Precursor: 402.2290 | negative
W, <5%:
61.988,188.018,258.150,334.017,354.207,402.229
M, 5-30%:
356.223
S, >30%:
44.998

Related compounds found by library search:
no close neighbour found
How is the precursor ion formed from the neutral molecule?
[M+HCOO]-
Candidate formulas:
C22H31NO3 (+1.1 ppm), C20H33F2NS (+1.7 ppm), C12H29F2N7O3 (+2.2 ppm); 12 CHNOPSFCl formulas within 5 ppm
What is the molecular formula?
C22H31NO3
Peak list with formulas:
356.223 C22H30NO3-
Propose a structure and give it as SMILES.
COc1cccc(CC2(C(=O)NC3CCCCC3O)CC3CCC2C3)c1
Which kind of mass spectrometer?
Orbitrap ID-X
Energy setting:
merged NCE 15/20/60
